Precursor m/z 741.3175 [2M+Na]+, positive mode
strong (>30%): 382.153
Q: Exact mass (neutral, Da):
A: 359.1634
Q: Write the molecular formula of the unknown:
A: C22H21N3O2
Q: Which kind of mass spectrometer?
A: Bruker timsTOF Pro 2
Q: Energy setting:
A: 20/40/60 eV combined
Q: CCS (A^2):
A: 267.7
